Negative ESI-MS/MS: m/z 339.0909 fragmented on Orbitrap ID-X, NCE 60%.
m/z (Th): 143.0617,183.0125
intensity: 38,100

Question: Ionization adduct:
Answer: [M+Cl]-
Question: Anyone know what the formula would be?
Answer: C19H16N2O2
